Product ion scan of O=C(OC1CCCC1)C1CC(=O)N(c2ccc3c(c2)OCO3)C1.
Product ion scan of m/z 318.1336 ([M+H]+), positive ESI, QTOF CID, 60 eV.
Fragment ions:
strong (>30%): 92.050 [C6H6N+] 118.066 [C8H8N+] 120.046 [C7H6NO+] 150.056 [C8H8NO2+]
medium (5-30%): 91.055 [C7H7+] 93.035 [C6H5O+] 113.024 [C5H5O3+] 117.059 [C8H7N+] 121.030 [C7H5O2+] 122.037 [C7H6O2+] 137.048 [C7H7NO2+] 146.061 [C9H8NO+] 163.027 [C8H5NO3+] 164.072 [C9H10NO2+] 174.056 [C10H8NO2+]
CCS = 178.8
